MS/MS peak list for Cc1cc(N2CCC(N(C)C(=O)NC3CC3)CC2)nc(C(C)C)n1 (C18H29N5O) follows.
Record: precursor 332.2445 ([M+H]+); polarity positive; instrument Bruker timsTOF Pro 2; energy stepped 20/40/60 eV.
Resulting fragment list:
332.247 | 999 [C18H30N5O+]
249.209 | 699 [C14H25N4+]
218.166 | 145 [C13H20N3+]
190.135 | 21 [C11H16N3+]
164.119 | 504 [C9H14N3+]
149.097 | 29
137.108 | 130 [C8H13N2+]
